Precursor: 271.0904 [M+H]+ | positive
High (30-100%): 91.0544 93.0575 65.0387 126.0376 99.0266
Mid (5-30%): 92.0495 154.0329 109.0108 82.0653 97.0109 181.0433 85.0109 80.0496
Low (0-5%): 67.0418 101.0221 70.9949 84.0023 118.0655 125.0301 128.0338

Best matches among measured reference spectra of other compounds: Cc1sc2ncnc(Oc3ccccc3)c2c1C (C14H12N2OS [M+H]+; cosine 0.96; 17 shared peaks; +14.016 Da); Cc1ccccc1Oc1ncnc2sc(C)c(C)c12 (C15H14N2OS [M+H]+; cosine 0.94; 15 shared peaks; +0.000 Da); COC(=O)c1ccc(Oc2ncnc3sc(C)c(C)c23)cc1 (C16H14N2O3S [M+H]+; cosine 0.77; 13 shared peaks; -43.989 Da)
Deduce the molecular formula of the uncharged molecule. C15H14N2OS
Annotate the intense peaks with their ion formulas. 181.0433 C8H9N2OS+, 91.0544 C7H7+, 65.0387 C5H5+
Loss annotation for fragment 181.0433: C7H6
In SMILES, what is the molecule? Cc1cccc(Oc2ncnc3sc(C)c(C)c23)c1
Instrument: Bruker timsTOF Pro 2
Which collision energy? 60 eV
Collision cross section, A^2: 164.2
